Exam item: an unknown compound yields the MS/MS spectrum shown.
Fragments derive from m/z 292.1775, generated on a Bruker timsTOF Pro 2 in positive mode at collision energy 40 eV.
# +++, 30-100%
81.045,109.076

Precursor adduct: [M+H]+. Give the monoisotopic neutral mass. 291.1695. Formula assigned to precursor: C14H22N5O2+. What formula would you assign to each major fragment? 109.076 C6H9N2+; 81.045 C4H5N2+. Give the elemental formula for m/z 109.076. C6H9N2+. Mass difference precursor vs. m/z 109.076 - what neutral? C8H13N3O2. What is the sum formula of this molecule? C14H21N5O2. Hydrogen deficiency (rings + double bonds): 7. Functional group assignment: secondary amine, pyrazole. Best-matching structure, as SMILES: CCn1cc(CNCC2CCC(c3nc(C)no3)O2)cn1.
